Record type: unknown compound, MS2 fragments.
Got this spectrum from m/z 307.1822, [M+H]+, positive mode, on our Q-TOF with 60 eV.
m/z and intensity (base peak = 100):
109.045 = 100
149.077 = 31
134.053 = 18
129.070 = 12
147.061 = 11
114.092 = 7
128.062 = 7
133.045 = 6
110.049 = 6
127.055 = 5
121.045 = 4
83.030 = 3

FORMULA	C17H23FN2O2
SMILES	CNC(=O)CCCCC(=O)N1CCCC1c1cccc(F)c1
